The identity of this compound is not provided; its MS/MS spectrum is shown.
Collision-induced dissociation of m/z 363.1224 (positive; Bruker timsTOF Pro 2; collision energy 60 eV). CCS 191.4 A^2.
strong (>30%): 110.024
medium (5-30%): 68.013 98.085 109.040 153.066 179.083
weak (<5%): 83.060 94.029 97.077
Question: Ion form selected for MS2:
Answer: [M+H]+
Question: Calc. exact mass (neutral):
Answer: 362.1146
Question: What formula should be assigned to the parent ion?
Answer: C17H20ClN4O3+
Question: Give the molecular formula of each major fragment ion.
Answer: 153.066 C7H9N2O2+; 110.024 C5H4NO2+; 109.040 C5H5N2O+
Question: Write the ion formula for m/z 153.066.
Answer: C7H9N2O2+
Question: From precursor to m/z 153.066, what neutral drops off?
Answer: C10H11ClN2O
Question: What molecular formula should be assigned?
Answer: C17H19ClN4O3
Question: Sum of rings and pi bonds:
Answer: 10
Question: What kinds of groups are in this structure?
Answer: amide; tertiary amine; benzene ring; piperazine; aryl chloride
Question: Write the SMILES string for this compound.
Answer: c1ccc(Cl)c(NC(=O)CN2CCN(C(=O)c3ncoc3C)CC2)c1
